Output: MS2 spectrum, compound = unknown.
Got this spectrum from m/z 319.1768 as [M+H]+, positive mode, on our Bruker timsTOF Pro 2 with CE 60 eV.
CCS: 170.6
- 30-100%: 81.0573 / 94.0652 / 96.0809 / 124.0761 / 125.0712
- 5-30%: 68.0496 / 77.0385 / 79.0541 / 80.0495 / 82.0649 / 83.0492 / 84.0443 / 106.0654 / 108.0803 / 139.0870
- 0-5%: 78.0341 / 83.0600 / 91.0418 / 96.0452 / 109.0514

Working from [M+H]+: M = 319.1768 - 1.0073 = 318.1695 Da.
formula_candidates=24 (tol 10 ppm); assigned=C16H22N4O3; error=+1.0 ppm; rdbe=8
Peak-by-peak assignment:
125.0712 C6H9N2O+, loss of C10H14N2O2
124.0761 C7H10NO+, loss of C9H13N3O2
106.0654 C7H8N+, loss of C9H15N3O3
96.0809 C6H10N+, loss of C10H13N3O3
94.0652 C6H8N+, loss of C10H15N3O3
82.0649 C5H8N+, loss of C11H15N3O3
81.0573 C5H7N+, loss of C11H16N3O3
80.0495 C5H6N+, loss of C11H17N3O3
79.0541 C6H7+, loss of C10H16N4O3
Cleavage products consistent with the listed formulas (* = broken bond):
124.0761 *OCC(*)c1cccn1C
106.0654 *CC(*)c1cccn1C
96.0809 *C(*)c1cccn1C
94.0652 *C(*)c1cccn1C
The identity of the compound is Cn1cccc1C1COCCN1Cc1cc(=O)n(C)c(=O)n1C, formula C16H22N4O3.
